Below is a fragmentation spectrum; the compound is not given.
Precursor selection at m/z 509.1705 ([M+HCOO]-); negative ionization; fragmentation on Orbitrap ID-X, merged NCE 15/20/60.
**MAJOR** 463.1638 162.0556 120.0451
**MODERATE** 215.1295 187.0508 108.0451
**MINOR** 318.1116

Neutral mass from [M+HCOO]-: 509.1705 - 44.9982 = 464.1723 Da.
Got 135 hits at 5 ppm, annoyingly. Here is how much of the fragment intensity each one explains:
C24H24F4N2O3 0.0 ppm, 100%
C22H26F6N2S +0.4 ppm, 100%
C22H21FN8O3 +0.5 ppm, 100%
C24H25ClN6O2 -1.0 ppm, 100%
Both C24H25ClN6O2 and C24H24F4N2O3 annotate the same product ions, yet the formula is C24H25ClN6O2 (-1.0 ppm, RDBE 15).
Can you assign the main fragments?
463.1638 C24H24ClN6O2-, loss of formic acid from the adduct (CH2O2)
318.1116 C15H17ClN5O-, loss of C10H9NO3
162.0556 C9H8NO2-, loss of C16H18ClN5O2
120.0451 C7H6NO-, loss of C18H20ClN5O3
108.0451 C6H6NO-, loss of C19H20ClN5O3
Fragment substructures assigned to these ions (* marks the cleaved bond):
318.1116 *Oc1nc(Nc2ccc(N3CCN(C)CC3)cc2)ncc1Cl
162.0556 *Oc1cccc(NC(=O)C=C)c1
120.0451 *C(=O)Nc1cccc(*)c1
108.0451 *Nc1cccc(O*)c1
Correct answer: C=CC(=O)Nc1cccc(Oc2nc(Nc3ccc(N4CCN(C)CC4)cc3)ncc2Cl)c1 with formula C24H25ClN6O2
